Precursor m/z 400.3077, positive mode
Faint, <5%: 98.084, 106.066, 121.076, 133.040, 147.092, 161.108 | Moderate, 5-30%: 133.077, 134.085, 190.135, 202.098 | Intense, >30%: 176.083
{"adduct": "[M+H]+", "neutral_mass": "399.2998", "candidate_formulas": "C23H37N5O (+1.5 ppm), C21H42N3O2P (-2.6 ppm), C23H45NS2 (+2.7 ppm), C17H39F2N5O3 (-4.2 ppm); 12 CHNOPSFCl formulas within 10 ppm", "formula": "C23H37N5O", "fragments": "202.098 C11H12N3O+; 190.135 C11H16N3+; 176.083 C9H10N3O+; 134.085 C8H10N2+; 133.077 C8H9N2+; 121.076 C7H9N2+", "smiles": "CN1CCN(c2ccc(CNC(=O)N3CCCC4(CCCCC4)CC3)cn2)CC1", "instrument": "Bruker timsTOF Pro 2", "collision_energy": "60 eV", "ccs": "210.0"}
